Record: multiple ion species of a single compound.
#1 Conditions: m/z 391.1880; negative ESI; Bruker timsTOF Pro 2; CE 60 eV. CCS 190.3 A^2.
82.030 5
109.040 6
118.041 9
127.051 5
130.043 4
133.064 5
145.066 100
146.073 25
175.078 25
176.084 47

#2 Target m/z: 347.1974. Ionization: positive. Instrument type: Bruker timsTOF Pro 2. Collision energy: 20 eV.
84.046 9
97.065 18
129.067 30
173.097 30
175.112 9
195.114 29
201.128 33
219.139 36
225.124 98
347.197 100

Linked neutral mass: 346.1898 from 391.1880 as [M+HCOO]-, 346.1901 from 347.1974 as [M+H]+
Formula	C19H26N2O4
Fragments	from the [M+H]+ precursor, 225.124 C11H17N2O3+; 219.139 C14H19O2+; 201.128 C14H17O+; 173.097 C12H13O+; 129.067 C5H9N2O2+
Smiles	CCOc1ccc(C2(CNC(=O)C3CCC(=O)N3)CCOCC2)cc1
